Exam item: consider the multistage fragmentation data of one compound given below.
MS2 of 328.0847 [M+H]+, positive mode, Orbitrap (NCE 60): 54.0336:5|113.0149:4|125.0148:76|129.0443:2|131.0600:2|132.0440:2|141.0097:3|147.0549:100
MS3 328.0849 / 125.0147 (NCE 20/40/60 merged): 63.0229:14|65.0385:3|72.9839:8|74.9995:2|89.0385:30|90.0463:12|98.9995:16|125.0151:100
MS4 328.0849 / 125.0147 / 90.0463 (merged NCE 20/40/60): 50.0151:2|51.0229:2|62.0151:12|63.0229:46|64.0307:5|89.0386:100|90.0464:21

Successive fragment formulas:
C17H15ClN3O2+, minus C10H9N3O2 gives C7H6Cl+, minus Cl gives C7H6+
Neutral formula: C17H14ClN3O2. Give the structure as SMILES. c1(=O)c2ccccc2ncn1CC(=O)NCc1ccc(Cl)cc1.
